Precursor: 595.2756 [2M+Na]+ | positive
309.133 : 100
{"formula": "C15H18N4O2", "fragments": "309.133 C15H18N4NaO2+", "instrument": "Bruker timsTOF Pro 2", "collision_energy": "40 eV", "ccs": "245.9"}
